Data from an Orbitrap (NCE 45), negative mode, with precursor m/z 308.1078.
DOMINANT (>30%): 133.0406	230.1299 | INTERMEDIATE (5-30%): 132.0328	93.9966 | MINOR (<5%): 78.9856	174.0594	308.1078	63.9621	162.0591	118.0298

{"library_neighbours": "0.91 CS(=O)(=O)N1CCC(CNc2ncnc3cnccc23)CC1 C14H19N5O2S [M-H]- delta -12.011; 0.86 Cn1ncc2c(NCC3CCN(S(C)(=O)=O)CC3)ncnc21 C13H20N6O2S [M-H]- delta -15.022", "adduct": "[M-H]-", "neutral_mass": "309.1147", "formula": "C14H19N3O3S", "groups": "sulfonamide; benzene ring; piperidine", "smiles": "CS(=O)(=O)N1CCC(CNc2nc3ccccc3o2)CC1"}
